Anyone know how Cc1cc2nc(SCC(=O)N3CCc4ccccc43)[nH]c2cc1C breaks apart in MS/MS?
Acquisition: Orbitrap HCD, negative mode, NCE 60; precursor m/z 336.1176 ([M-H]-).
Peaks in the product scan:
116.050 <13>
118.066 <10>
145.076 <8>
176.041 <24>
189.048 <100>
217.043 <17>
